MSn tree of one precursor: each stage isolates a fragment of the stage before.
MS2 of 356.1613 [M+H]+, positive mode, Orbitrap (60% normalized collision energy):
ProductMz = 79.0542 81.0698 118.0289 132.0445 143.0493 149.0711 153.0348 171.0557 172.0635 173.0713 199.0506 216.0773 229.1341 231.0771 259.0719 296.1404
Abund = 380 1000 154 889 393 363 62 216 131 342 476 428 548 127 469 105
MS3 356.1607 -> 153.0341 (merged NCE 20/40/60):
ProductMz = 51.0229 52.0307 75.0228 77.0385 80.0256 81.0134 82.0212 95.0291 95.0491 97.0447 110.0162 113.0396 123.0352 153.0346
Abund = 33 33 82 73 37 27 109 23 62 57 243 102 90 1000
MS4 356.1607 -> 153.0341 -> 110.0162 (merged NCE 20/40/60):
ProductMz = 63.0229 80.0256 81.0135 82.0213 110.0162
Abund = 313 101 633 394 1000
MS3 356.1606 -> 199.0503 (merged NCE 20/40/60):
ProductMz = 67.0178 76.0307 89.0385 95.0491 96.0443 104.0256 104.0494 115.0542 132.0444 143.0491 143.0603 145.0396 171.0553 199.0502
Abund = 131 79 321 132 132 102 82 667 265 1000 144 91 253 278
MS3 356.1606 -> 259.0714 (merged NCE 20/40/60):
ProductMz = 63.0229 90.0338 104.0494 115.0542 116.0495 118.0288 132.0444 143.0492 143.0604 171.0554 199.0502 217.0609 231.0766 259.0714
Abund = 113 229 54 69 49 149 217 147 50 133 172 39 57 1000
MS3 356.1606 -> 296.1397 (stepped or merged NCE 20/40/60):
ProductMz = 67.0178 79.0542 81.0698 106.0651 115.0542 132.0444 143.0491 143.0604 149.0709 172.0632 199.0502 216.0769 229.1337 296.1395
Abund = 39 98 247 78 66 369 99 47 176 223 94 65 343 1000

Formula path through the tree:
C19H22N3O4+ -(C8H17N3O3)-> C11H5O+
C19H22N3O4+ -(C8H15NO2)-> C11H7N2O2+
C19H22N3O4+ -(C6H11N)-> C13H11N2O4+
C19H22N3O4+ -(C2H4O2)-> C17H18N3O2+
formula: C19H21N3O4
smiles: COC(=O)Cc1cc(=O)n(-c2ccc(C(=O)N3C4CCC3CC4)cc2)[nH]1
